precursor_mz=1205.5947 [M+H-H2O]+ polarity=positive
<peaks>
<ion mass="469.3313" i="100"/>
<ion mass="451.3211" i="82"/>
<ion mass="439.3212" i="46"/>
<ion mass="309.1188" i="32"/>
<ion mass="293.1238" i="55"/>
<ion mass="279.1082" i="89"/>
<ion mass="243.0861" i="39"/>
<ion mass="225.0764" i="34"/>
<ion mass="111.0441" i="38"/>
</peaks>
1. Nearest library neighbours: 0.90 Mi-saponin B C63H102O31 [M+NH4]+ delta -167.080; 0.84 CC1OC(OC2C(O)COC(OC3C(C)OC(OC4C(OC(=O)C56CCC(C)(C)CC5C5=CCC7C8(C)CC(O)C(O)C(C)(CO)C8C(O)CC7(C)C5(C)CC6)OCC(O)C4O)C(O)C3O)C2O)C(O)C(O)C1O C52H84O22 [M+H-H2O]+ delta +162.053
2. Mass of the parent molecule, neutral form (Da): 1222.5982
3. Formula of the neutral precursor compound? C58H94O27
4. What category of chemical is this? Lipids and lipid-like molecules > Prenol lipids > Terpene glycosides
5. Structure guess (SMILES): CC1OC(OC2C(O)COC(OC3C(C)OC(OC4C(OC(=O)C56CCC(C)(C)CC5C5=CCC7C8(C)CC(O)C(OC9OC(CO)C(O)C(O)C9O)C(C)(CO)C8C(O)CC7(C)C5(C)CC6)OCC(O)C4O)C(O)C3O)C2O)C(O)C(O)C1O
6. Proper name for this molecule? Mi-saponin A
7. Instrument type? Orbitrap ID-X
8. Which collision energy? 15% (normalized)
